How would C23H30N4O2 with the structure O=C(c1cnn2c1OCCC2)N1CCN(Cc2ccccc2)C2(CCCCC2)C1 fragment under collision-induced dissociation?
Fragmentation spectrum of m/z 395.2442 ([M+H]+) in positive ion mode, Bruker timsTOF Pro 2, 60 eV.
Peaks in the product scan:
Strong (over 30%): 91.055 [C7H7+] / 123.019 [C5H3N2O2+] / 151.051 [C7H7N2O2+]
Medium (5 to 30%): 137.035 [C6H5N2O2+] / 166.062 [C7H8N3O2+] / 205.110 [C10H13N4O+] / 231.114 [C13H15N2O2+] / 232.121 [C13H16N2O2+] / 260.140 [C14H18N3O2+] / 288.172 [C16H22N3O2+]
Weak (up to 5%): 204.093
CCS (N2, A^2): 198.0
